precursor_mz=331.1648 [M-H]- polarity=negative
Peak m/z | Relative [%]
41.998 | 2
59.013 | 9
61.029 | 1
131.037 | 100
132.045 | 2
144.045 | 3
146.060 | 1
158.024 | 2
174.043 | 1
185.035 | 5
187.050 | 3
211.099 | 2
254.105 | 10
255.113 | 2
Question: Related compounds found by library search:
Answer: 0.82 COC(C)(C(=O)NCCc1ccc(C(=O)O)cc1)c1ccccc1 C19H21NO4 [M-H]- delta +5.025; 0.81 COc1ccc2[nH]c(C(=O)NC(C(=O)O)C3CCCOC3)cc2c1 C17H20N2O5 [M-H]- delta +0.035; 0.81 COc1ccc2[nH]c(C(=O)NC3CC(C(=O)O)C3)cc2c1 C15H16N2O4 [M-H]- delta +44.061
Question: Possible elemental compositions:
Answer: C19H25FN2S (-0.5 ppm), C17H27F2O2P (+1.2 ppm), C15H28ClF3O2 (-2.8 ppm), C18H24N2O4 (-4.6 ppm), C14H28N4OS2 (+4.9 ppm); 19 CHNOPSFCl formulas within 5 ppm
Question: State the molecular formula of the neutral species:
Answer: C18H24N2O4
Question: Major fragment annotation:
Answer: 254.105 C15H14N2O2-, 131.037 C8H5NO-, 59.013 C2H3O2-
Question: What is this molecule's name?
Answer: N-((1-(2-hydroxyethoxy)cyclopentyl)methyl)-6-methoxy-1H-indole-2-carboxamide
Question: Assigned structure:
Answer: COc1ccc2cc(C(=O)NCC3(OCCO)CCCC3)[nH]c2c1
Question: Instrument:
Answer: Orbitrap ID-X
Question: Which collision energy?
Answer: 60% (normalized)
